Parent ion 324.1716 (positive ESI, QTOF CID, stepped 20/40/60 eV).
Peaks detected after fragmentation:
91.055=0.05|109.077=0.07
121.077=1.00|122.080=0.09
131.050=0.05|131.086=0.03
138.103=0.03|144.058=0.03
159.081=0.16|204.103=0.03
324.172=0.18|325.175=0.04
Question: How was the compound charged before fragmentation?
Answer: [M+H]+
Question: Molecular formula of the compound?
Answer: C19H21N3O2
Question: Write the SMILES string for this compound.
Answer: CCc1oc2ccccc2c1CC(=O)NCCc1ncc(C)cn1
